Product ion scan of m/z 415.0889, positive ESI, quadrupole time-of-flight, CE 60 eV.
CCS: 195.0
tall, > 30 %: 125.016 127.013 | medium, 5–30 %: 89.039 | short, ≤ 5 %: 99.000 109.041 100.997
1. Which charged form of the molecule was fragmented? [M+H]+
2. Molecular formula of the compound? C21H19ClN2O3S
3. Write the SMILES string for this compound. O=c1ccc(NS(=O)(=O)c2ccc3c(c2)CCC3)cn1Cc1ccccc1Cl
